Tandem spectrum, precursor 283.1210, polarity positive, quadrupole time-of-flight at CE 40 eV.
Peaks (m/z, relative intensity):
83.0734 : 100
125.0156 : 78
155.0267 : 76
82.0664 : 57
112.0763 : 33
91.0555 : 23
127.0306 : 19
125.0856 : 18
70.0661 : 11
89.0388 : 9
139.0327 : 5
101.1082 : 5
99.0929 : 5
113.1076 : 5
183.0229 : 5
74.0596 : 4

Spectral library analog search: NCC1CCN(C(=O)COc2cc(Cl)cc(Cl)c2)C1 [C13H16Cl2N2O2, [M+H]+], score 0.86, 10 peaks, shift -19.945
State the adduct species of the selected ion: [M+H]+
Formulas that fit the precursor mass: C14H19ClN2O2 (+0.8 ppm), C9H20Cl2N6 (+3.8 ppm), C8H14N10S (+4.8 ppm), C20H14N2 (-7.0 ppm), C12H18ClF3N2 (+9.4 ppm); 26 CHNOPSFCl formulas within 10 ppm
Q: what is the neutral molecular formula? C14H19ClN2O2
Write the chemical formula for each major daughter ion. 155.0267 C8H8ClO+, 125.0156 C7H6Cl+, 83.0734 C5H9N+
Give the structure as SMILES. O=C(COc1ccc(Cl)c(C)c1)N1CCC(CN)C1
